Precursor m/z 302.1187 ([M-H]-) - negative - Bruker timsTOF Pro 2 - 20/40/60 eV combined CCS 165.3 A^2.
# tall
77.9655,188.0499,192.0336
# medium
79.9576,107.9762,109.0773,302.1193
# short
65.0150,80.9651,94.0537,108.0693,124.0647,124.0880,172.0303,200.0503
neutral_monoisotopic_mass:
303.1253
Which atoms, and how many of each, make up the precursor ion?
C12H20N3O4S-
Which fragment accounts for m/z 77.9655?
NO2S-
Which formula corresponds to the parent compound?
C12H21N3O4S
RDBE:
4
Which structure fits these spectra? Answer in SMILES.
CC(C)c1nc(S(=O)(=O)NCC(C(=O)O)C(C)C)c[nH]1
